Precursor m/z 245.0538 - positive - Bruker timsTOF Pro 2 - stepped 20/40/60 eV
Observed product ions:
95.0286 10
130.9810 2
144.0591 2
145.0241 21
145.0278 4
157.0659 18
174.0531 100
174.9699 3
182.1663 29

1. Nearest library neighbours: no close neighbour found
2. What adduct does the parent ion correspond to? [M+H-NH3]+
3. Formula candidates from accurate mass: C6H16ClN3O6 (+1.2 ppm), C10H10F3N3O2 (+2.2 ppm), C6H17FN3O3PS (+7.1 ppm); 19 CHNOPSFCl formulas within 10 ppm
4. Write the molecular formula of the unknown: C10H10F3N3O2
5. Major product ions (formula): 174.0531 C8H7F3N+; 145.0241 C7H4F3+
6. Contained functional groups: amide, imide, aniline nitrogen, urea, benzene ring, trifluoromethyl
7. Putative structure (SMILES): NC(=O)NC(=O)CNc1cccc(C(F)(F)F)c1
